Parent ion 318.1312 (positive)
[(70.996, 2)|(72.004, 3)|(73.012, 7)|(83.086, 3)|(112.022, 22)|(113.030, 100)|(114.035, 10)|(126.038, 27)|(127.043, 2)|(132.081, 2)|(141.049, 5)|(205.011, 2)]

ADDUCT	[M+H]+
NEUTRAL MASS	317.1232
FORMULA	C13H23N3O2S2
SMILES	Cc1csc(CCNS(=O)(=O)N(C)C2CCCCC2)n1
INSTRUMENT	Bruker timsTOF Pro 2
COLLISION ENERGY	60 eV
CCS	172.5
